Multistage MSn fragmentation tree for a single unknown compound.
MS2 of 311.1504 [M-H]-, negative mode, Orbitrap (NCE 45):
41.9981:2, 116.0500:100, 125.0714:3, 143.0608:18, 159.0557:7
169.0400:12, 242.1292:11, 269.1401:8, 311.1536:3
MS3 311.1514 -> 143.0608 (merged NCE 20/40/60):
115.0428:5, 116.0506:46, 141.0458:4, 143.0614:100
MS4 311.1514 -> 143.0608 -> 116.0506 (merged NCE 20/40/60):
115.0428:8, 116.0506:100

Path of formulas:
C17H19N4O2- -(C8H12N2O2)-> C9H7N2- -(CHN)-> C8H6N-
1. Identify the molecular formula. C17H20N4O2
2. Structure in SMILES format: CC(=O)N1CCC(NC(=O)c2ccccc2-c2cn[nH]c2)CC1
